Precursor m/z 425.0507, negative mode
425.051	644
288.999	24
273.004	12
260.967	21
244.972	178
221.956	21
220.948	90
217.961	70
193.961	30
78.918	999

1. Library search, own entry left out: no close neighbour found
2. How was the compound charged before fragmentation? [M-H]-
3. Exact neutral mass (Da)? 426.0579
4. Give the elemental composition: C21H19BrN2O3
5. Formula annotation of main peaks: 244.972 C11H6BrN2-, 220.948 C9H4BrNO-, 78.918 Br-
6. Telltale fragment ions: 78.918 = bromide
7. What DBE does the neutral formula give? 13
8. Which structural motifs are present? ketone; carbamate; benzene ring; indole; pyrrolidine; aryl bromide
9. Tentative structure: O=C(c1c[nH]c2ccc(Br)cc12)C1CCCN1C(=O)OCc1ccccc1
10. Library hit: benzyl 2-(5-bromo-1H-indole-3-carbonyl)pyrrolidine-1-carboxylate
11. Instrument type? Orbitrap ID-X
12. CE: merged NCE 20/60
